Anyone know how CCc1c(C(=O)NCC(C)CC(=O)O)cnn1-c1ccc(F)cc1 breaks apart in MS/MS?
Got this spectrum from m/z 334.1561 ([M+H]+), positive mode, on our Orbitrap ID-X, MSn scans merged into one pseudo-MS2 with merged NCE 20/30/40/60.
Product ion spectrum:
217.077  999, 202.054  227, 174.059  118, 191.098  84, 173.051  76, 147.048  69, 334.156  66, 123.035  56
